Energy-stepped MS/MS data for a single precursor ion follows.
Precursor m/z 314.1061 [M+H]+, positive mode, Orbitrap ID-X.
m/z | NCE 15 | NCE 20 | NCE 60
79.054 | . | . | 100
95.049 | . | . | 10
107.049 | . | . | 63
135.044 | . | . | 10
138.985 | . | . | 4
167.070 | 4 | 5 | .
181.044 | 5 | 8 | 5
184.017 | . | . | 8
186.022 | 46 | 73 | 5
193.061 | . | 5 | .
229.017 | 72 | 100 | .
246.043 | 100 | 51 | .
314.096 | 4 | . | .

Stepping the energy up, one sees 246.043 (C9H12NO5S+) lose its lead to 79.054 (C6H7+).
{"fragments": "246.043 C9H12NO5S+, 229.017 C9H9O5S+, 186.022 C7H8NO3S+, 107.049 C7H7O+, 95.049 C6H7O+, 79.054 C6H7+", "formula": "C14H19NO5S", "smiles": "c1cc(OCC(=O)OC)ccc1S(=O)(=O)NC1CCCC1"}
